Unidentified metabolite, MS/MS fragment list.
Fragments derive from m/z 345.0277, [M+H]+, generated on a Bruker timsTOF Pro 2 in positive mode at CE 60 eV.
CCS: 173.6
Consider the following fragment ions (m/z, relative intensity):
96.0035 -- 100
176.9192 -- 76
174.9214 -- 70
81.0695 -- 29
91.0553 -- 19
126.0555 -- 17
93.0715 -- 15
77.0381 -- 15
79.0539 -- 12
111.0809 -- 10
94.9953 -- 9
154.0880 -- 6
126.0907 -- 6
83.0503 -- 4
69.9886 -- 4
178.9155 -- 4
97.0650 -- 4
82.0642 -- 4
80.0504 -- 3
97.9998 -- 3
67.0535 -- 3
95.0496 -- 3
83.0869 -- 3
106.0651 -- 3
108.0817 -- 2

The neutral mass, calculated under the [M+H]+ assumption, is 345.0277 - 1.0073 = 344.0204 Da.
The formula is C13H17BrN2O2S (+2.9 ppm, RDBE 6).
Fragment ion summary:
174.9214 C5H4BrS+, loss of C8H14N2O2
126.0555 C6H8NO2+, loss of C7H10BrNS
111.0809 C7H11O+, loss of C6H7BrN2OS
96.0035 C5H4S+, loss of C8H14BrN2O2
93.0715 C7H9+, loss of C6H9BrN2O2S
91.0553 C7H7+, loss of C6H11BrN2O2S
81.0695 C6H9+, loss of C7H9BrN2O2S
79.0539 C6H7+, loss of C7H11BrN2O2S
77.0381 C6H5+, loss of C7H13BrN2O2S
Possible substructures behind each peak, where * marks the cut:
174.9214 *Cc1ccc(Br)s1
111.0809 *CCC1(C*)CCOC1
96.0035 *Cc1ccc(*)s1
Output: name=N-[(5-bromothiophen-2-yl)methyl]-2-oxa-7-azaspiro[4.4]nonane-7-carboxamide; formula=C13H17BrN2O2S; smiles=O=C(NCc1ccc(Br)s1)N1CCC2(CCOC2)C1
